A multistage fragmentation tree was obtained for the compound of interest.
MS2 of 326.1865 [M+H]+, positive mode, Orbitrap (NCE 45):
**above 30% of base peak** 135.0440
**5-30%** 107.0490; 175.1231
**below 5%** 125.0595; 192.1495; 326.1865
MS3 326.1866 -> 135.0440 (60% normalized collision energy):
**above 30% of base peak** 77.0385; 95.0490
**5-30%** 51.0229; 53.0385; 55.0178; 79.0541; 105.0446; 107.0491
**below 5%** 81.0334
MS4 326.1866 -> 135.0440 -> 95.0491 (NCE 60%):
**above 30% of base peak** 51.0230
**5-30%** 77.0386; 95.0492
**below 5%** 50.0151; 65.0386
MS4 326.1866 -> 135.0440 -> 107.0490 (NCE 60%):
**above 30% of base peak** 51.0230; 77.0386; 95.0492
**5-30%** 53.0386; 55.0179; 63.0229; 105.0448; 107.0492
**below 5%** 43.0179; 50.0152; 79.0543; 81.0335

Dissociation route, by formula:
C19H24N3O2+ -(C11H17N3)-> C8H7O2+ -(C2O)-> C6H7O+
C19H24N3O2+ -(C11H17N3)-> C8H7O2+ -(CO)-> C7H7O+
Suggest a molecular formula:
C19H23N3O2
Predicted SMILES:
C1CC2c3ncn(C)c3CCC2N(C(=O)c2cc(O)ccc2C)C1
